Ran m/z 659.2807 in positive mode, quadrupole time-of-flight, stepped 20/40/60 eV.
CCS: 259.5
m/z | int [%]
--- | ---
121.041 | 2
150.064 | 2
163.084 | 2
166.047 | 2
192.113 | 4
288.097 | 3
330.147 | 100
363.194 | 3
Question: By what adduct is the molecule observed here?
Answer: [2M+H]+
Question: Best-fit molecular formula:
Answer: C17H19N3O4
Question: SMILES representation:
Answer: CC(C)Nc1ccc(C(=O)N2CCc3occc3C2C(=O)O)cn1
